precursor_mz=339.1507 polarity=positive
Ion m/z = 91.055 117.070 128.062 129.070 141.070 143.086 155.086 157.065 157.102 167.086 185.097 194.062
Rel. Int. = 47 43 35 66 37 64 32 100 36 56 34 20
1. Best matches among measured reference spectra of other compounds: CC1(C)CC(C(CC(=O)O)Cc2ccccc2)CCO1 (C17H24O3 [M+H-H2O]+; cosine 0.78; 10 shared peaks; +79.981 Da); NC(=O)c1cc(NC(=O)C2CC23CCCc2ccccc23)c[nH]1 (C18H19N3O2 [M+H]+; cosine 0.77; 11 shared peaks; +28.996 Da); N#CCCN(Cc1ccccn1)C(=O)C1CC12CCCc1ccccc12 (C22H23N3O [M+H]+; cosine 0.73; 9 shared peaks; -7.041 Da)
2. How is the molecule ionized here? [M+H]+
3. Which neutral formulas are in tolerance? C14H24ClF5O (-0.5 ppm), C20H19FN2O2 (+1.1 ppm), C14H24ClFN2O4 (+7.6 ppm); 51 CHNOPSFCl formulas within 10 ppm
4. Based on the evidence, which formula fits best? C20H19FN2O2
5. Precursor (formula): C20H20FN2O2+
6. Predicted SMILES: NC(=O)c1cc(NC(=O)C2CC23CCCc2ccccc23)ccc1F
7. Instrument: Bruker timsTOF Pro 2
8. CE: 40 eV
9. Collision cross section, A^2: 192.1
